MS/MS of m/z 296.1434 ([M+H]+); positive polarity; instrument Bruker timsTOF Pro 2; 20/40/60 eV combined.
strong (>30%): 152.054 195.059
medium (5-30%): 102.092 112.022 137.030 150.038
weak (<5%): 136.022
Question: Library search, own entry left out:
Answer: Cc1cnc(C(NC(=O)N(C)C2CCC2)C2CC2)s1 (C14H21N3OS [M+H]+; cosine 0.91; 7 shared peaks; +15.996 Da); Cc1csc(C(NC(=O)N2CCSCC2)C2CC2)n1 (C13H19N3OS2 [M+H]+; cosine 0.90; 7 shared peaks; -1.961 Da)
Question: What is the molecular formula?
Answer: C14H21N3O2S
Question: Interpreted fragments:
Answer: 195.059 C9H11N2OS+; 152.054 C8H10NS+; 150.038 C8H8NS+; 137.030 C7H7NS+; 102.092 C5H12NO+
Question: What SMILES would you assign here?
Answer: Cc1cnc(C(NC(=O)N2CCOCC2C)C2CC2)s1
Question: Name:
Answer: N-[cyclopropyl(5-methyl-1,3-thiazol-2-yl)methyl]-3-methylmorpholine-4-carboxamide
